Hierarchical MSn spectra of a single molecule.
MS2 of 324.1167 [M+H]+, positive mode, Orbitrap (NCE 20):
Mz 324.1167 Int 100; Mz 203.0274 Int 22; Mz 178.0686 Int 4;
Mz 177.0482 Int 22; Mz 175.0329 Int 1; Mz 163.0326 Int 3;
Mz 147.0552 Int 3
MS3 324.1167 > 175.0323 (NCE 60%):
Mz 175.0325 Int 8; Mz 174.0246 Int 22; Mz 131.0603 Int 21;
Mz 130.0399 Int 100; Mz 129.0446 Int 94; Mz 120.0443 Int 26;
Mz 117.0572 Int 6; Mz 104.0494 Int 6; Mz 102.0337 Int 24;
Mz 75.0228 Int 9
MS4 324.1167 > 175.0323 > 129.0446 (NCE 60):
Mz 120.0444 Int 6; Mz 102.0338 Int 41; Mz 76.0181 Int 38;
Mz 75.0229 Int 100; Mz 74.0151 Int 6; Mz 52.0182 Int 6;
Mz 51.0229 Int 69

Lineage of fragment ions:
C18H18N3OS+ -(C9H11NO)-> C9H7N2S+ -(CH2S)-> C8H5N2+
Determine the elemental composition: C18H17N3OS. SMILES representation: CCc1ccc(NC(=O)CSc2ncnc3ccccc23)cc1.
